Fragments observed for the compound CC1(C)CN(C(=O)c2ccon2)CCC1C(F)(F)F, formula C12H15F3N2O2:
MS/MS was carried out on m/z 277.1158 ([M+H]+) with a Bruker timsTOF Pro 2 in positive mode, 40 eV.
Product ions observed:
<mz>96.009 97.046 125.077 132.063 142.103 152.069 166.084 237.104</mz>
<i>100.0 5.0 8.6 3.9 15.3 43.9 17.2 7.7</i>
<ion>"C4H2NO2+" "" "" "C6H8F2N+" "C8H13FN+" "C6H9F3N+" "C7H11F3N+" "C12H14FN2O2+"</ion>
Collision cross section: 153.6
